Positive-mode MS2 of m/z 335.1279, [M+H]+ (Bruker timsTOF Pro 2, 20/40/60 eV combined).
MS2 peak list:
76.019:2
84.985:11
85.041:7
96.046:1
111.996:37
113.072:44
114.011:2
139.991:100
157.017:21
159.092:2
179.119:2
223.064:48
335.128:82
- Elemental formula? C16H19ClN4O2
- Best-matching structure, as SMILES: CCn1cc(OC2CCCC2NC(=O)c2ccncc2Cl)cn1
